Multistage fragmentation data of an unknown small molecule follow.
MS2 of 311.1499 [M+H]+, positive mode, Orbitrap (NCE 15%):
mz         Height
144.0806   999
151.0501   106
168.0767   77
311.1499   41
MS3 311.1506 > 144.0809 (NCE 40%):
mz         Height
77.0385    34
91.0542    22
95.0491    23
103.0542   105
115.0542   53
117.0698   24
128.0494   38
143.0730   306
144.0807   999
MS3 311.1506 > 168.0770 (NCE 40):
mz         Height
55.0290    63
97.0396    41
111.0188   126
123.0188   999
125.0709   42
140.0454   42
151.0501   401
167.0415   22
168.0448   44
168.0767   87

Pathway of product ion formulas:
C17H19N4O2+ -(C7H9N3O2)-> C10H10N+
C17H19N4O2+ -(C10H9N)-> C7H10N3O2+
1. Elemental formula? C17H18N4O2
2. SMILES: Cc1cc2cc(CNC(=O)c3cnn4c3OCCC4)ccc2[nH]1
